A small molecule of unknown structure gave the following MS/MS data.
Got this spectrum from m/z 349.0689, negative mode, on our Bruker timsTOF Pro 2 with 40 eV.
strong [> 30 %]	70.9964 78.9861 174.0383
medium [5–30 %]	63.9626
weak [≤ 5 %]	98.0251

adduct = [M-H]-
neutral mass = 350.0759
precursor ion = C16H17N2O3S2-
fragments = 174.0383 C10H8NS-, 78.9861 CH3O2S-, 70.9964 C3H3S-, 63.9626 O2S-
formula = C16H18N2O3S2
rdbe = 9
groups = amide; sulfone; benzene ring; thiazole
smiles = Cc1nc(-c2ccccc2)sc1C(=O)NC1(C)CCS(=O)(=O)C1
